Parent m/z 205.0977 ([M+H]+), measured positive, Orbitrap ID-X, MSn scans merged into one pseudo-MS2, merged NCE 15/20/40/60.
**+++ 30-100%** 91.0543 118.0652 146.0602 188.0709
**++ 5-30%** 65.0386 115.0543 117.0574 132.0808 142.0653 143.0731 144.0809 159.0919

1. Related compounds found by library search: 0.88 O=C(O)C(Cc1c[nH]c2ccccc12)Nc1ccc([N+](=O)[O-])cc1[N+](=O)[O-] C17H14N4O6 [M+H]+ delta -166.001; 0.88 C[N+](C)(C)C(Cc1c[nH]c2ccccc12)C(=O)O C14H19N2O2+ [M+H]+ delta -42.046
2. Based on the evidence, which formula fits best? C11H12N2O2
3. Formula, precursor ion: C11H13N2O2+
4. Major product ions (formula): 188.0709 C11H10NO2+, 118.0652 C8H8N+, 115.0543 C9H7+
5. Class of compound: Organoheterocyclic compounds > Indoles and derivatives > Indolyl carboxylic acids and derivatives
6. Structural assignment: NC(Cc1c[nH]c2ccccc12)C(=O)O
7. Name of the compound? tryptophan
8. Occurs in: Atractylodes lancea, Solanum lycopersicum, Caenorhabditis elegans, Pisum sativum, among others
